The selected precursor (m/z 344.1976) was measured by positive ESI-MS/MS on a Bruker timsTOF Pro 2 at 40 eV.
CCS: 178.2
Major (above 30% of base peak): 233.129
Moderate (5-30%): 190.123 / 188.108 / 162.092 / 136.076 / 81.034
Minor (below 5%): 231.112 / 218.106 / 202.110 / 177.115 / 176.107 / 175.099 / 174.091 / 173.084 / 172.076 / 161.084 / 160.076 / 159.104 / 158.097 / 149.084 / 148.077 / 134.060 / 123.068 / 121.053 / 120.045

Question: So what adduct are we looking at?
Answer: [M+H]+
Question: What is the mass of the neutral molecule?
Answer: 343.1896
Question: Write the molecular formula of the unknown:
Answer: C19H25N3O3
Question: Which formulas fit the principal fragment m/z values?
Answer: 233.129 C13H17N2O2+; 202.110 C12H14N2O+; 190.123 C12H16NO+; 188.108 C12H14NO+; 174.091 C11H12NO+; 162.092 C10H12NO+; 136.076 C8H10NO+; 81.034 C5H5O+
Question: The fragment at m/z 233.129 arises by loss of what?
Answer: C6H9NO
Question: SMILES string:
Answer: COc1ccccc1N1CCC(CNC(=O)N(C)Cc2ccco2)C1
